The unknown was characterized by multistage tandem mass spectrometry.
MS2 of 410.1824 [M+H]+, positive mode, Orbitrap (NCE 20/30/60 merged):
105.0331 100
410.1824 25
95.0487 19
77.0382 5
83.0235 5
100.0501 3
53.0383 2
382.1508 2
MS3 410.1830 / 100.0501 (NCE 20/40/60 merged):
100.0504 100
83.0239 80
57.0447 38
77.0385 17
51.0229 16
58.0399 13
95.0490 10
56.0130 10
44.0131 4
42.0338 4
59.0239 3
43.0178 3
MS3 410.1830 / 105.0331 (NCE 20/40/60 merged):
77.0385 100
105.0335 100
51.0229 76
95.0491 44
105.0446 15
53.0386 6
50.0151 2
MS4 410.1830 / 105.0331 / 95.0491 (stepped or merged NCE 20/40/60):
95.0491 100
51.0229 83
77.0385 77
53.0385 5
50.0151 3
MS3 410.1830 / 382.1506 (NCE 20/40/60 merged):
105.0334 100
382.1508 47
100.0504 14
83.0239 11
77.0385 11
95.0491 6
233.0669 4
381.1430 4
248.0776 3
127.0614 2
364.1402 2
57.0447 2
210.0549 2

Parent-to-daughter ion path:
C21H24N5O4+, minus C14H19N5O3 gives C7H5O+
C21H24N5O4+, minus C2H4 gives C19H20N5O4+
formula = C21H23N5O4
smiles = CCOc1cc(Nc2nc(=O)[nH]nc2C)c(OCC)cc1NC(=O)c1ccccc1
